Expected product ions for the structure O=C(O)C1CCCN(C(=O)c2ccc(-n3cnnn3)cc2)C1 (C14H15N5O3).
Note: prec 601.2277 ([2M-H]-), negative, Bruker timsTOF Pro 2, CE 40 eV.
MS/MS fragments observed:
117.046	6
128.071	7
172.052	4
228.114	48
245.093	2
256.120	29
272.104	16
300.110	100
Ion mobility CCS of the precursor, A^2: 230.0
